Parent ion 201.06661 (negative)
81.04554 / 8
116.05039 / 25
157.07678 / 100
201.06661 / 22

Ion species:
[M-H]-
Possible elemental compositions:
C8H14ClF3 (+1.4 ppm), C11H10N2O2 (-1.7 ppm), C6H11ClN6 (+2.5 ppm), C6H10F4N2O (+4.8 ppm)
Which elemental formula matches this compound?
C11H10N2O2
Proposed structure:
Cc1ccn(-c2cccc(C(=O)O)c2)n1
Instrument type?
Orbitrap ID-X
CE:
20% (normalized)
